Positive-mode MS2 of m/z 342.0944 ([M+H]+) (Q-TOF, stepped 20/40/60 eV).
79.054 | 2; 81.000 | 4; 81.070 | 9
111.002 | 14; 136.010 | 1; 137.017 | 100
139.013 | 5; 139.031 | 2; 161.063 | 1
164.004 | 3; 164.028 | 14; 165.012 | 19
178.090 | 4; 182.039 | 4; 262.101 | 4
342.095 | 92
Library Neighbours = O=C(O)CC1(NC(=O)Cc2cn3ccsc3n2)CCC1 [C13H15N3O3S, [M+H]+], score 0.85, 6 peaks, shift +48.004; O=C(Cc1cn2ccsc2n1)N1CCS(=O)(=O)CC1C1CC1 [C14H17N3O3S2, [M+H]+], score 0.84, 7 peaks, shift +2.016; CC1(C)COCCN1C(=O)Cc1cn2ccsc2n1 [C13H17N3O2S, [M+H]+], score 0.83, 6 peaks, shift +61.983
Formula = C14H19N3O3S2
Precursor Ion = C14H20N3O3S2+
Groups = amide; sulfone; imidazole; thiazole
Smiles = CS(=O)(=O)C1CCCC(NC(=O)Cc2cn3ccsc3n2)C1
Name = 2-{imidazo[2,1-b][1,3]thiazol-6-yl}-N-(3-methanesulfonylcyclohexyl)acetamide
